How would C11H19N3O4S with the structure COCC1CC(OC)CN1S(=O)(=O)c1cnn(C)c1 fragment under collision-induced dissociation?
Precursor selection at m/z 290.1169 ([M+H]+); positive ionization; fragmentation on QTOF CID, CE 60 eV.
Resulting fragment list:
68.050 59
80.050 46
81.045 30
82.066 20
97.040 16
98.060 100
129.011 28
145.007 32
Ion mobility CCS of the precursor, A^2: 157.2
